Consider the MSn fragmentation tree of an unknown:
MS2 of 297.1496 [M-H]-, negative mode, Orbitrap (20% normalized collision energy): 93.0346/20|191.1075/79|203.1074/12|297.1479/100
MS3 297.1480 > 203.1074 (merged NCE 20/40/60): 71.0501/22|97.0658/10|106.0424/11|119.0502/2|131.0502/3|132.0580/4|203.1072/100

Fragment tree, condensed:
C19H21O3- -(C6H6O)-> C13H15O2-
1. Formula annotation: C19H22O3
2. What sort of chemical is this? Linear diarylheptanoids
3. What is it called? Acerogenin G
4. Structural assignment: O=C(CCCCc1ccc(O)cc1)CCc1ccc(O)cc1
5. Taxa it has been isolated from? Parthenocissus tricuspidata, Curcuma kwangsiensis, Acer maximowiczianum
